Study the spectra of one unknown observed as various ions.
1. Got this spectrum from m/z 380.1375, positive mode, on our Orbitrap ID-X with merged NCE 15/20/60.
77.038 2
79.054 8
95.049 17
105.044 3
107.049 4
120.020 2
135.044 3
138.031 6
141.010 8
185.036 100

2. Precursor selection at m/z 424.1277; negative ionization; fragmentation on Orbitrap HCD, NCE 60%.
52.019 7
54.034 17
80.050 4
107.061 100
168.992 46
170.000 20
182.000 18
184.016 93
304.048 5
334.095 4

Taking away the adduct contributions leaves 379.1302 from 380.1375 as [M+H]+, 379.1295 from 424.1277 as [M+HCOO]-.
Question: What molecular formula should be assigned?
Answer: C18H22ClN3O4
Question: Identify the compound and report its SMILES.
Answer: COc1cc(CNC(=O)c2n[nH]c3c2CC(C)OC3C)cc(Cl)c1OC
